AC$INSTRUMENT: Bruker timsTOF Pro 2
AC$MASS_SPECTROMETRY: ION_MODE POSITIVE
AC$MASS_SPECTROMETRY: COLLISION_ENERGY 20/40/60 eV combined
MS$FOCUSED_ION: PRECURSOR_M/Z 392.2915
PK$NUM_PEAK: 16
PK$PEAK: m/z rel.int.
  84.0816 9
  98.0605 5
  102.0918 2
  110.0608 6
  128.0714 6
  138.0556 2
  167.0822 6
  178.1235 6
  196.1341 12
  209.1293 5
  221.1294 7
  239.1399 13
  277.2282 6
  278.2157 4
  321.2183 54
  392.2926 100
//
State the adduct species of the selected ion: [M+H]+. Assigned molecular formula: C22H37N3O3. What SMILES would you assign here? O=C(C1CCN(C(=O)N2CCCC2)CC1)N1CCC(OC2CCCCC2)CC1. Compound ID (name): 4-[4-(cyclohexyloxy)piperidine-1-carbonyl]-1-(pyrrolidine-1-carbonyl)piperidine.
